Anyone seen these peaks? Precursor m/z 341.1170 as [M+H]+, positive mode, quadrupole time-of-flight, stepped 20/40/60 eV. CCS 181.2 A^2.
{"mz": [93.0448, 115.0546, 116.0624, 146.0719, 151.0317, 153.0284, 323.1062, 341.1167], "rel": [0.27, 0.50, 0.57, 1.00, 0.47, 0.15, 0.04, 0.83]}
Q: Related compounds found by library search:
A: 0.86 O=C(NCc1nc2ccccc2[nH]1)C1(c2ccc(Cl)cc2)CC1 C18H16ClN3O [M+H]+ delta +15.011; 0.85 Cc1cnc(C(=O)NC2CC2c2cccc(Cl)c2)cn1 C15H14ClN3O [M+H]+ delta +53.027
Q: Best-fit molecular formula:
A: C18H17ClN4O
Q: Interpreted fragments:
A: 323.1062 C18H16ClN4+, 151.0317 C9H8Cl+, 146.0719 C8H8N3+, 116.0624 C9H8+, 115.0546 C9H7+
Q: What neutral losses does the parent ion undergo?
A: H2O (water) to 323.1062
Q: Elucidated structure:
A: O=C(NCCc1nnc2ccccn12)C1(c2ccc(Cl)cc2)CC1
Q: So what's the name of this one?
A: 1-(4-chlorophenyl)-N-(2-{[1,2,4]triazolo[4,3-a]pyridin-3-yl}ethyl)cyclopropane-1-carboxamide
